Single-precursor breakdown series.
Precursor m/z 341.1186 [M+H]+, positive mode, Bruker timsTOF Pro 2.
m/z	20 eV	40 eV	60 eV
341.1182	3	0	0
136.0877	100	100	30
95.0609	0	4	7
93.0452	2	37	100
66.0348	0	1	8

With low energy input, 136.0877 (C7H10N3+) is the prominent product ion; with high energy input, 93.0452 (C5H5N2+) is.
Fragments	136.0877 C7H10N3+, 93.0452 C5H5N2+
Formula	C16H16N6OS
Smiles	CN(Cc1cnccn1)Cc1nnc(C(=O)Nc2ccccc2)s1
